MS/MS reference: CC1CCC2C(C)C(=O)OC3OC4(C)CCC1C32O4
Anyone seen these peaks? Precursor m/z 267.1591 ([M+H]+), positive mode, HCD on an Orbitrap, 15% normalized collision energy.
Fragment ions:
m/z 267.1590 = 38 (C15H23O4+); 249.1486 = 20 (C15H21O3+); 239.1642 = 42 (C14H23O3+); 231.1381 = 23 (C15H19O2+); 221.1537 = 24 (C14H21O2+); 207.1381 = 30 (C13H19O2+); 203.1431 = 100 (C14H19O+); 193.1587 = 13 (C13H21O+); 193.1220 = 3 (C12H17O2+); 191.1066 = 3 (C12H15O2+); 189.1280 = 3 (C13H17O+); 185.1326 = 5 (C14H17+); 179.1068 = 9 (C11H15O2+); 175.1119 = 5 (C12H15O+); 173.0962 = 2 (C12H13O+); 161.1325 = 10 (C12H17+); 159.1167 = 8 (C12H15+); 147.1168 = 3 (C11H15+); 133.1011 = 6 (C10H13+); 131.0856 = 5 (C10H11+).
